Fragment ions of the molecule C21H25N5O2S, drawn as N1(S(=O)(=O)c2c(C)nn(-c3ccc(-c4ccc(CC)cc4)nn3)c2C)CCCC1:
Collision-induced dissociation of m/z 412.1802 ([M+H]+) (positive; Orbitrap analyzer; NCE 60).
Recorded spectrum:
- 224.118|100
- 236.118|23
- 185.107|12 C12H13N2+
- 226.134|10
- 183.091|9 C12H11N2+
- 293.140|8
- 235.122|7
- 155.060|6
- 249.138|6
- 225.114|5
- 323.096|5 C17H15N4OS+
- 279.160|4 C17H19N4+
